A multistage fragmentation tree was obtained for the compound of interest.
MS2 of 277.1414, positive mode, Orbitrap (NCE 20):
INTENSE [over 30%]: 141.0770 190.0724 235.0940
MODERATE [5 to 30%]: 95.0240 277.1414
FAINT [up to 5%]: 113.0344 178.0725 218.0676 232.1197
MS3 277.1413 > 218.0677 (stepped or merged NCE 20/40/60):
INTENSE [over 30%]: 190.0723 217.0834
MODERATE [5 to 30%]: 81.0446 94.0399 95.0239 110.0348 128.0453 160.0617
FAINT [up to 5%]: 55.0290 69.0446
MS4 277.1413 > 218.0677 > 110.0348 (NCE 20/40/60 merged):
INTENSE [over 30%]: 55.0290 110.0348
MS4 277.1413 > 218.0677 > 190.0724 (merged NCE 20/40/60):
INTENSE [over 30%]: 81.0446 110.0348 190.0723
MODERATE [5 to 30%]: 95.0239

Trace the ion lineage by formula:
C12H17N6O2+ -(C3H9N)-> C9H8N5O2+ -(C5H4N2O)-> C4H4N3O+
C12H17N6O2+ -(C3H9N)-> C9H8N5O2+ -(CO)-> C8H8N5O+
Ion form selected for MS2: [M+H]+. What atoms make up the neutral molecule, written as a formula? C12H16N6O2. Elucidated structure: CC(C)n1nccc1C(=O)Nc1cnn(CC(N)=O)c1.
